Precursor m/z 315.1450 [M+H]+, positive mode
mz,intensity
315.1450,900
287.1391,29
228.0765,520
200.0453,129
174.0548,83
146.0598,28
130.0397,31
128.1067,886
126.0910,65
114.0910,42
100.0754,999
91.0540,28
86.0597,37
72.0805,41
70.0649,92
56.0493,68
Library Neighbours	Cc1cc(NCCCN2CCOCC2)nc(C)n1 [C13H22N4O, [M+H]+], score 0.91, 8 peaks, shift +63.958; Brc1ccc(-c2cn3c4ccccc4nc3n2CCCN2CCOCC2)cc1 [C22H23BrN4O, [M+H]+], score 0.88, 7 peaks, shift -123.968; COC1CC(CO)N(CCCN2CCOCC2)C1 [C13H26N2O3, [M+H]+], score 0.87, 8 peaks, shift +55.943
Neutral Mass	314.1379
Formula	C16H18N4O3
Fragments	228.0765 C12H10N3O2+, 200.0453 C10H6N3O2+, 128.1067 C7H14NO+, 126.0910 C7H12NO+, 114.0910 C6H12NO+, 100.0754 C5H10NO+, 70.0649 C4H8N+, 56.0493 C3H6N+
Rdbe	10
Smiles	O=c1oc2ccccc2c2c1nnn2CCCN1CCOCC1
Instrument	Orbitrap ID-X
Collision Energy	stepped or merged NCE 20/30/60
